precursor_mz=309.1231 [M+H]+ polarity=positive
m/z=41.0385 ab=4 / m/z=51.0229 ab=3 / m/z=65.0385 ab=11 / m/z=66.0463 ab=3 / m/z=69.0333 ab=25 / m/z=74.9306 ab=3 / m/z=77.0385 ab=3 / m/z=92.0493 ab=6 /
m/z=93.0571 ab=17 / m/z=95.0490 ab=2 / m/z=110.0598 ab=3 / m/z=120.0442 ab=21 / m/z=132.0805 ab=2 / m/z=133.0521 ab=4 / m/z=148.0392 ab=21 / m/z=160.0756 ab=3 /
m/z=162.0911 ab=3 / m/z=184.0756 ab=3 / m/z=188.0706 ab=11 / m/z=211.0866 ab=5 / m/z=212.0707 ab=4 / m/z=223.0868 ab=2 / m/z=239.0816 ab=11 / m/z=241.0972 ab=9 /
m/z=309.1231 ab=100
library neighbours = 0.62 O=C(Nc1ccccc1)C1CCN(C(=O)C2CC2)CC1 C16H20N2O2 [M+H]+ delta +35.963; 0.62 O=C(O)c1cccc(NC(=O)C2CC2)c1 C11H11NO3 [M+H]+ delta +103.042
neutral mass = 308.1161
candidate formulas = C18H16N2O3 (-0.9 ppm), C15H20ClF3O (+1.1 ppm), C12H21ClF4O2 (-2.6 ppm), C13H19F3N2OS (-3.9 ppm); 23 CHNOPSFCl formulas within 5 ppm
formula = C18H16N2O3
fragments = 241.0972 C14H13N2O2+, 239.0816 C14H11N2O2+, 188.0706 C11H10NO2+, 148.0392 C8H6NO2+, 120.0442 C7H6NO+, 93.0571 C6H7N+, 69.0333 C4H5O+, 65.0385 C5H5+
smiles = Cc1ccc2c(c1)NC(=O)c1cc(NC(=O)C3CC3)ccc1O2
instrument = Orbitrap ID-X, MSn scans merged into one pseudo-MS2
collision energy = stepped or merged NCE 20/40/45/60
